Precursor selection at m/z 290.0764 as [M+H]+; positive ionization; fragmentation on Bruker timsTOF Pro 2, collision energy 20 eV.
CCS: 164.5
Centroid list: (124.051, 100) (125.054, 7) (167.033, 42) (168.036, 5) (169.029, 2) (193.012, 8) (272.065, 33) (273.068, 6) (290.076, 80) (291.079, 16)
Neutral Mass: 289.0685
Formula: C14H12FN3OS
Precursor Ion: C14H13FN3OS+
Smiles: Cc1c(C(=O)Nc2ccn(C)n2)sc2cccc(F)c12
Name: 4-fluoro-3-methyl-N-(1-methyl-1H-pyrazol-3-yl)-1-benzothiophene-2-carboxamide
